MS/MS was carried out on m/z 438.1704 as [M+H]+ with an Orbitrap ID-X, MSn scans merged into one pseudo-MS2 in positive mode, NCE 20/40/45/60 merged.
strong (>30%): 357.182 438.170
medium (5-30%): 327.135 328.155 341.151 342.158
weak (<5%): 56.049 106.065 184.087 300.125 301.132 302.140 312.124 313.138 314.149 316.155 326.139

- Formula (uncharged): C21H23N7O2S
- Molecule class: Organonitrogen compounds / Amines
- Predicted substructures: aniline nitrogen, sulfonamide, benzene ring, pyrazole, pyrimidine
- Enter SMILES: Cc1ccc(Nc2nccc(N(C)c3ccc4c(C)n(C)nc4c3)n2)cc1S(N)(=O)=O
- Substance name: Pazopanib
